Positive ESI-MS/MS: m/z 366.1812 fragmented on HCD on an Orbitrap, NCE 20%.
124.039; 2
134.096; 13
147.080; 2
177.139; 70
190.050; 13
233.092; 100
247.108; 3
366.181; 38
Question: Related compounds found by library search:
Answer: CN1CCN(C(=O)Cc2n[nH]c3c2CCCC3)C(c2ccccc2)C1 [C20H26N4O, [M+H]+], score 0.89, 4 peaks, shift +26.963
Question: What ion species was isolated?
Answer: [M+H]+
Question: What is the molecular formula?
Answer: C21H23N3O3
Question: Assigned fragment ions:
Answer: 247.108 C13H15N2O3+, 233.092 C12H13N2O3+, 190.050 C10H8NO3+, 177.139 C11H17N2+, 134.096 C9H12N+
Question: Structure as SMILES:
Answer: CN1CCN(C(=O)CC2Oc3ccccc3NC2=O)C(c2ccccc2)C1
